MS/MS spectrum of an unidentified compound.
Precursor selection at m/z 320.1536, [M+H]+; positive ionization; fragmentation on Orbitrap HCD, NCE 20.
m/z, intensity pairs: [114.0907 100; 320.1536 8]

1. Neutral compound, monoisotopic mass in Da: 319.1467
2. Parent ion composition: C15H22N5OS+
3. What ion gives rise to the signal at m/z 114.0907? C6H12NO+
4. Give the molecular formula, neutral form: C15H21N5OS
5. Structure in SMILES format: C(CSc1nnc(-c2ccc(C)cc2)n1N)N1CCOCC1
